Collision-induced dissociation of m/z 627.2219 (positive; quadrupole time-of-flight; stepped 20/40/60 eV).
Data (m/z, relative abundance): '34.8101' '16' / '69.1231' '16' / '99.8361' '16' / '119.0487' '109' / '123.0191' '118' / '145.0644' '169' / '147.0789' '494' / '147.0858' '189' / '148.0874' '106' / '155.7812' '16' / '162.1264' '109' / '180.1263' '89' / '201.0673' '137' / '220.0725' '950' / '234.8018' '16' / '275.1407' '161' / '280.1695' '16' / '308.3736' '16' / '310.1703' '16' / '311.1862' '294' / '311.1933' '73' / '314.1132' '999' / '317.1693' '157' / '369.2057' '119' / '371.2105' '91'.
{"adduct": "[2M+H]+", "formula": "C16H15N3O4", "smiles": "O=C(O)c1cnc(C(=O)N2CCCC2c2ccc(O)cc2)cn1"}
